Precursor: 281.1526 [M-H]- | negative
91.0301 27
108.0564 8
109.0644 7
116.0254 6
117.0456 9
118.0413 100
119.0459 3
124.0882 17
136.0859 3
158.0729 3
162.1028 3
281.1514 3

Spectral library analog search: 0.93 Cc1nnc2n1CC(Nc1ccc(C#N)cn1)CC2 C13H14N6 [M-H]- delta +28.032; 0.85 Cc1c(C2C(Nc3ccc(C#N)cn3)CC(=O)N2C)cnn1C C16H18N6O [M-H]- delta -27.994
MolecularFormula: C15H18N6
Main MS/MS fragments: 124.0882 C6H10N3-; 118.0413 C6H4N3-; 91.0301 C5H3N2-
Propose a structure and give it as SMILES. CC(C)c1nnc2n1CC(Nc1ccc(C#N)cn1)CC2
Which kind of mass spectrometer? Bruker timsTOF Pro 2
Collision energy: 40 eV
CCS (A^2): 172.7
